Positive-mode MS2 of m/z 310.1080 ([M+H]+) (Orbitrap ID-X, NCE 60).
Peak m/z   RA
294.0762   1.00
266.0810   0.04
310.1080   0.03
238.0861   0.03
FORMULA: C18H15NO4
PRECURSOR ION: C18H16NO4+
FRAGMENTS: 294.0762 C17H12NO4+, 266.0810 C16H12NO3+
SMILES: COC(=O)c1ccccc1NC(=O)c1oc2ccccc2c1C
